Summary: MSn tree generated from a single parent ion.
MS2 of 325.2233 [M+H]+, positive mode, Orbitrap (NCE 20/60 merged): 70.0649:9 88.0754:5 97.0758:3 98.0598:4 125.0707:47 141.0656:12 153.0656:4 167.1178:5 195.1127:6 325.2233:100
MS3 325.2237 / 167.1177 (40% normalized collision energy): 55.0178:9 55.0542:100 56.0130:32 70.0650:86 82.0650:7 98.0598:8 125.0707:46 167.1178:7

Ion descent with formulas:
C16H29N4O3+, minus C7H14N2O2 gives C9H15N2O+
Which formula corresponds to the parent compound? C16H28N4O3. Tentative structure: O=C1C2CCCN2C(=O)N1CCCCN1CCN(CCO)CC1.
